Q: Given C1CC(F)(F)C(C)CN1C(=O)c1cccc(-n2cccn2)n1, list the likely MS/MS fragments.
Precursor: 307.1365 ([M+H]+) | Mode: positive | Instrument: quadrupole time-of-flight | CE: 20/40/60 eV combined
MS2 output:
SMALL [<5%]: 99.0609 [C6H8F+] 143.0480 162.0666 267.1245 [C15H15N4O+]. MEDIUM [5-30%]: 90.0344 172.0509 [C9H6N3O+] 201.0774 [C10H9N4O+] 287.1304 [C15H16FN4O+]. LARGE [>30%]: 117.0451 [C7H5N2+] 144.0562 [C8H6N3+] 307.1369 [C15H17F2N4O+].
Ion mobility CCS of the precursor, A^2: 169.2
